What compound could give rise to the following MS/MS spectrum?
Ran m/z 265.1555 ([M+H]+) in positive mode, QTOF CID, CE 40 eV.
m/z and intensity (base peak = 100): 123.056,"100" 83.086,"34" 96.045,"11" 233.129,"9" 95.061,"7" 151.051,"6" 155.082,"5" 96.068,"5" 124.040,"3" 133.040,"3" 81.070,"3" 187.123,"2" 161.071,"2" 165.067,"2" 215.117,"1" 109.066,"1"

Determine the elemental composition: C14H20N2O3
Resolved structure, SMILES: COC(=O)c1cc(NC(=O)C2CCCCC2)cn1C
